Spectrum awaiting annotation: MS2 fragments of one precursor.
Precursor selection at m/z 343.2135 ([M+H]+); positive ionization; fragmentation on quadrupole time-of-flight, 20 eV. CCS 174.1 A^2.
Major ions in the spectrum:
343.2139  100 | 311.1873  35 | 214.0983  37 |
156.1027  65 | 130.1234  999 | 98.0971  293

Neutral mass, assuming [M+H]+: 343.2135 - 1.0073 = 342.2062 Da.
Q: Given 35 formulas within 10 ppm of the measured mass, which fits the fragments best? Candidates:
C16H27FN4O3 -1.4 ppm, 100%
C19H26N4O2 +1.9 ppm, 100%
C17H31N2O3P -2.9 ppm, 100%
Coverage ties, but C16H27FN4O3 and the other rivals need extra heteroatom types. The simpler C19H26N4O2 is right (+1.9 ppm; RDBE 9).
How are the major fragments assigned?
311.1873 C18H23N4O+, loss of methanol (CH4O)
214.0983 C12H12N3O+, loss of C7H15NO
156.1027 C8H14NO2+, loss of C11H13N3
130.1234 C7H16NO+, loss of C12H11N3O
98.0971 C6H12N+, loss of C13H15N3O2
Fragments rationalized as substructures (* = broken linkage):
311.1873 *C1CCN(C(=O)NCCc2ccc(-n3cccn3)cc2)C(C)C1
214.0983 *C(=O)NCCc1ccc(-n2cccn2)cc1
156.1027 *C(=O)N1CCC(OC)CC1C
130.1234 *N1CCC(OC)CC1C
Correct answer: c1cnn(-c2ccc(CCNC(=O)N3CCC(OC)CC3C)cc2)c1 with formula C19H26N4O2
No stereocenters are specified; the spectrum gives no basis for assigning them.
